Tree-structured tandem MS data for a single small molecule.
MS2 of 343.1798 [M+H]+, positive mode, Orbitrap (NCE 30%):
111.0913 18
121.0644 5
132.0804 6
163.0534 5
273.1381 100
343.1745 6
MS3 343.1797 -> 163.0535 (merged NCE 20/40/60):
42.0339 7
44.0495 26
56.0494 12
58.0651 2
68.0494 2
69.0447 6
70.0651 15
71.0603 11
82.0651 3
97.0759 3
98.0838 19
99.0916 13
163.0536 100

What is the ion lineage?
C15H27N4O3S+ -(C10H16N2O)-> C5H11N2O2S+
{"formula": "C15H26N4O3S", "smiles": "CCn1cc(S(=O)(=O)N2CCCN(C(=O)C(C)C)CC2)nc1C"}
